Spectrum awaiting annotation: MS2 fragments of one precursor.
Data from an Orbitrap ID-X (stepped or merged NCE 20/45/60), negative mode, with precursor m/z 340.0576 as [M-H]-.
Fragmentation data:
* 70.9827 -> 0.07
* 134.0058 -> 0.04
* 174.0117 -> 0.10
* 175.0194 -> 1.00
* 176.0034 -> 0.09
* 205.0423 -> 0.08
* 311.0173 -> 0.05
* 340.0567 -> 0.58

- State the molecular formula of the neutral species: C17H15N3OS2
- Which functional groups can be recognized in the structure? amide, thioether, benzene ring, pyridine, thiazole
- Elucidated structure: CCSc1ccc(C(=O)Nc2nc(-c3cccnc3)cs2)cc1
